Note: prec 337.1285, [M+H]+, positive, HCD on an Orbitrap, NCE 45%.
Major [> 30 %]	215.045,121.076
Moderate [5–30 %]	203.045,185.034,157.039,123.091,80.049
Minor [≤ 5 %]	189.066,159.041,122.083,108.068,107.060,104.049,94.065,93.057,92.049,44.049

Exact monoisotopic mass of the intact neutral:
336.1222
Neutral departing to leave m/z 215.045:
C7H10N2
Formula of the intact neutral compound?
C18H16N4O3
Index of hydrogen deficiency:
13
Proposed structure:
CN(Cc1ccncc1)C(=O)c1cn[nH]c1-c1ccc2c(c1)OCO2
